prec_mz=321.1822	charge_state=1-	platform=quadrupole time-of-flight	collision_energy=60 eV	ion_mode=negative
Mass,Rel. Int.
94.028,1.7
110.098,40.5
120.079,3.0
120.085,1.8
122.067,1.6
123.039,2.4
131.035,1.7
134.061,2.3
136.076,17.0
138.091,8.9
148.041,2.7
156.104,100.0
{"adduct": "[M-H]-", "formula": "C17H26N2O4", "smiles": "Cc1noc(C)c1C(C)CC(=O)N1CCCCC1CCC(=O)O", "name": "3-{1-[3-(3,5-dimethyl-1,2-oxazol-4-yl)butanoyl]piperidin-2-yl}propanoic acid"}
